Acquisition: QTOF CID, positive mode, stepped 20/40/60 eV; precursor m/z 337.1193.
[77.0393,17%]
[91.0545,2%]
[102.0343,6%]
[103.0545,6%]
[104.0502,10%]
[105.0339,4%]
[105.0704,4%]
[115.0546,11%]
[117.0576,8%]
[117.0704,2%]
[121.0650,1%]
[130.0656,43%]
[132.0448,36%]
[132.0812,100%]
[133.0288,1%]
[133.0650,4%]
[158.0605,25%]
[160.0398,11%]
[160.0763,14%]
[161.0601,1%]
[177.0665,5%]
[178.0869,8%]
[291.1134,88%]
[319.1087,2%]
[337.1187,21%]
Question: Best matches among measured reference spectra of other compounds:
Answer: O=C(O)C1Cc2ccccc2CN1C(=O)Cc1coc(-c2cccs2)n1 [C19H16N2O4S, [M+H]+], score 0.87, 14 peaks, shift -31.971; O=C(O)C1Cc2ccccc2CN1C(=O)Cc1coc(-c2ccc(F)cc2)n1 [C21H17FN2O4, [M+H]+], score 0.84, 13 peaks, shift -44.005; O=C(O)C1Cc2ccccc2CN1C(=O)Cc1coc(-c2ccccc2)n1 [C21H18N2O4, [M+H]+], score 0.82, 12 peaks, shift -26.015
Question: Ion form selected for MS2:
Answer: [M+H]+
Question: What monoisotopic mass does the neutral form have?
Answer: 336.1110
Question: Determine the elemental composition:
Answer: C19H16N2O4
Question: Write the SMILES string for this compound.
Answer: O=C(O)C1CN(C(=O)Cc2noc3ccccc23)Cc2ccccc21
Question: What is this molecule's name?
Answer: 2-[2-(1,2-benzoxazol-3-yl)acetyl]-1,2,3,4-tetrahydroisoquinoline-4-carboxylic acid
